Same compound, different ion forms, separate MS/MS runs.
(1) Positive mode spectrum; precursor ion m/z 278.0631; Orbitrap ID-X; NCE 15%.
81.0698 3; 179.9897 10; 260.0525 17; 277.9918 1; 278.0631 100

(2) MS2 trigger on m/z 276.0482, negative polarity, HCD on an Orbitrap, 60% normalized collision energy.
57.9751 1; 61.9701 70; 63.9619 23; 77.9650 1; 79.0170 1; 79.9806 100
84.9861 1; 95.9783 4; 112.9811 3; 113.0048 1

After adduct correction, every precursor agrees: 277.0558 from 278.0631 as [M+H]+, 277.0555 from 276.0482 as [M-H]-.
Formula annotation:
C9H15N3O3S2
Label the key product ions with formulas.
from the [M-H]- precursor, 95.9783 C3N2S-, 79.9806 H2NO2S-, 63.9619 O2S-, 61.9701 NOS-
Identify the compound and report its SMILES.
NS(=O)(=O)c1cnc(NC2CCCC(O)C2)s1
